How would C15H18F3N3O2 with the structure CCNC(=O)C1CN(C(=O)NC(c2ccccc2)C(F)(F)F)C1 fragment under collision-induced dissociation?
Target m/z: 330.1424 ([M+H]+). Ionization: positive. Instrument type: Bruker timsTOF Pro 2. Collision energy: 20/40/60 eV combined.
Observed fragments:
| M/Z | Abund (%) | Annotation |
| ---: | ---: | ---: |
| 72.045 | 7 | C3H6NO+ |
| 100.076 | 9 | C5H10NO+ |
| 109.045 | 7 |  |
| 129.103 | 3 | C6H13N2O+ |
| 155.082 | 100 | C7H11N2O2+ |
| 159.042 | 4 | C8H6F3+ |
| 330.143 | 5 | C15H19F3N3O2+ |
CCS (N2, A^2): 174.6
